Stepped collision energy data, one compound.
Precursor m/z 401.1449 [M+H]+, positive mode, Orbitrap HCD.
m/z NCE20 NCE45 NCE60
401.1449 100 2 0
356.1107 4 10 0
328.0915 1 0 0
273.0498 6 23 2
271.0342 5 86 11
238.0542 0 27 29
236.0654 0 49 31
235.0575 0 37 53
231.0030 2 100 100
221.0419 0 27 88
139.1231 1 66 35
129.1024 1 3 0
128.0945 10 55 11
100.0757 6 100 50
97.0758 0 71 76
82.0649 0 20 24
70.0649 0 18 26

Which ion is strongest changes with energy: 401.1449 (C22H26ClN2OS+) at the low end, 231.0030 (C13H8ClS+) at the high end.
{"formula": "C22H25ClN2OS", "smiles": "C(CO)N1CCN(CCC=C2c3ccccc3Sc3ccc(Cl)cc32)CC1", "name": "Zuclopenthixol"}
